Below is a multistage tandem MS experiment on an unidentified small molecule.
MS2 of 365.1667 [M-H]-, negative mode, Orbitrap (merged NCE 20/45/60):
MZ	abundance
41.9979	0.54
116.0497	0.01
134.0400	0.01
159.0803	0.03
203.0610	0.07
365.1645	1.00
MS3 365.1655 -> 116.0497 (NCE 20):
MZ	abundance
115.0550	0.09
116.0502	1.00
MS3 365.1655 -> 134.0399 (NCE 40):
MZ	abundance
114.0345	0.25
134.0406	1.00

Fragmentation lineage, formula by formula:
C22H22FN2O2- -(C14H16FNO2)-> C8H6N-
Question: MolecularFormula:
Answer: C22H23FN2O2
Question: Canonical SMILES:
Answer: O=C(NCCc1c[nH]c2ccc(F)cc12)C1(c2ccccc2)CCOCC1
